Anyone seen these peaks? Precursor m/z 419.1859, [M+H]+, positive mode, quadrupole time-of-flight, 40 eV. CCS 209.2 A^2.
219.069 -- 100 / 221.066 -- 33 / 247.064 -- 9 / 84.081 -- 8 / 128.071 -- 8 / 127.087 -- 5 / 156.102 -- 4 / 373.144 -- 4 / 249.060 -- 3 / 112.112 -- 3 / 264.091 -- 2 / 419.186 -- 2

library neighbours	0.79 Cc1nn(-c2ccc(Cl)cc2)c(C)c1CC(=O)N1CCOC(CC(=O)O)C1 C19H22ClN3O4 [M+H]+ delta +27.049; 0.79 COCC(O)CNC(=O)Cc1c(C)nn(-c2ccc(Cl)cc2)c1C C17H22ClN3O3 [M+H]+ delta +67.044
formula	C21H27ClN4O3
fragments	247.064 C13H12ClN2O+; 219.069 C12H12ClN2+; 84.081 C5H10N+
diagnostic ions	84.081 = tetrahydropyridinium (piperidine type)
groups	amide; carbamate; benzene ring; piperidine; pyrazole; aryl chloride
smiles	c1(Cl)ccc(-n2nc(C)c(CC(=O)NC3CCN(C(=O)OCC)CC3)c2C)cc1
